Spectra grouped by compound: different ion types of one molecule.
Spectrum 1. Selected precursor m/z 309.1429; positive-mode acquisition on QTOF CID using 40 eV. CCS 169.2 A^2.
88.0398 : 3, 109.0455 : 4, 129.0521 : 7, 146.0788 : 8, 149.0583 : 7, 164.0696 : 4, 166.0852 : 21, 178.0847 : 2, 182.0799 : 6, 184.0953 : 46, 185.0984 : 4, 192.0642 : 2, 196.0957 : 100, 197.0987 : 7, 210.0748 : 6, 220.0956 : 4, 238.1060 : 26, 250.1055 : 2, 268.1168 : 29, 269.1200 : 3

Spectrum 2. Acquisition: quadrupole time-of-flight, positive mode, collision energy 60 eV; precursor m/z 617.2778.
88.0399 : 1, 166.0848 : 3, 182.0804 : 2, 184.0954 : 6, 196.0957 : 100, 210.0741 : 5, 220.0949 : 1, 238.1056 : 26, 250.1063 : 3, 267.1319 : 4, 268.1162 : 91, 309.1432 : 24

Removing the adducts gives 308.1356 from 309.1429 as [M+H]+, 308.1353 from 617.2778 as [2M+H]+.
1. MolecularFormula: C13H19F3N2O3
2. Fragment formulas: from the [M+H]+ precursor, 238.1060 C10H15F3NO2+, 196.0957 C10H14NO3+, 184.0953 C7H13F3NO+, 166.0852 C9H12NO2+, 146.0788 C7H10F2N+
3. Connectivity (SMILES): C1CN(C(=O)C2CN(C(C)=O)C2)CCC(O)(C(F)(F)F)C1
